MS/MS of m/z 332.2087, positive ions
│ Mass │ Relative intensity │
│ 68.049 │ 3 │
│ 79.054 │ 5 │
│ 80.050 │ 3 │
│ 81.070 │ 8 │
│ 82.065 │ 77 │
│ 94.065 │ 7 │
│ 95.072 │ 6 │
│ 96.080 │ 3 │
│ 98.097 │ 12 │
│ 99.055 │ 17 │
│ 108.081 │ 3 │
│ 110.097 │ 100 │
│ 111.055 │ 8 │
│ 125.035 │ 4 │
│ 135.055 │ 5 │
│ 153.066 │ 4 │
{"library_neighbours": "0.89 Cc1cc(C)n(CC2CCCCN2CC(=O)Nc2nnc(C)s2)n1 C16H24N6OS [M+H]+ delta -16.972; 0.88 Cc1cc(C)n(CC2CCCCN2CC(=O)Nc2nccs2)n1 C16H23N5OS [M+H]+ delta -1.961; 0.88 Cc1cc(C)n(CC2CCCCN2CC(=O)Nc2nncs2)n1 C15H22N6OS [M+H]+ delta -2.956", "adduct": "[M+H]+", "candidate_formulas": "C9H27ClFN9O (+0.9 ppm), C17H25N5O2 (+1.8 ppm), C15H30N3O3P (-3.2 ppm), C12H25F4N5O (+5.7 ppm), C14H26F5N3 (-9.9 ppm); 17 CHNOPSFCl formulas within 10 ppm", "formula": "C17H25N5O2", "smiles": "Cc1cnn(CC2CCCCN2CCC(=O)Nc2cc(C)on2)c1", "name": "N-(5-methyl-1,2-oxazol-3-yl)-3-{2-[(4-methyl-1H-pyrazol-1-yl)methyl]piperidin-1-yl}propanamide", "instrument": "Bruker timsTOF Pro 2", "collision_energy": "60 eV", "ccs": "178.4"}
